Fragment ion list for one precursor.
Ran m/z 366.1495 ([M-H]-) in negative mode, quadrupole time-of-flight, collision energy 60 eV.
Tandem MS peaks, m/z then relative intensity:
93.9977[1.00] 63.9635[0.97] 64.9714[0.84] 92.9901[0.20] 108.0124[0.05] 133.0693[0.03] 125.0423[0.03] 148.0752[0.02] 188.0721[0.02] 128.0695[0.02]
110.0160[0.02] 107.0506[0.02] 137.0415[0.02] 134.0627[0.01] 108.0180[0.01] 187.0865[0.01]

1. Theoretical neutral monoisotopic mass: 367.1566
2. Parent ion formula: C17H24N3O4S-
3. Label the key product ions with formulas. 108.0124 C2H6NO2S-, 93.9977 CH4NO2S-, 92.9901 CH3NO2S-, 64.9714 HO2S-, 63.9635 O2S-
4. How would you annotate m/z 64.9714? HO2S-
5. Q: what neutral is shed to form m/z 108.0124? C15H18N2O2
6. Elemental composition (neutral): C17H25N3O4S
7. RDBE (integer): 7
8. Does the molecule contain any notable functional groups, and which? amide; sulfonamide; benzene ring; pyrrolidine
9. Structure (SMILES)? CNS(=O)(=O)CC1CCCN1C(=O)C(C)NC(=O)c1cccc(C)c1
